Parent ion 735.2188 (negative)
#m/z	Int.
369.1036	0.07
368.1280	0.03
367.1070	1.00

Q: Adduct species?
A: [2M-H]-
Q: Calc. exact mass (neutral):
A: 368.1139
Q: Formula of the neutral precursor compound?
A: C17H21ClN2O5
Q: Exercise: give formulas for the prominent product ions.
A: 367.1070 C17H20ClN2O5-
Q: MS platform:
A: Bruker timsTOF Pro 2
Q: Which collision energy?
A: 20 eV
Q: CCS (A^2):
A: 260.3
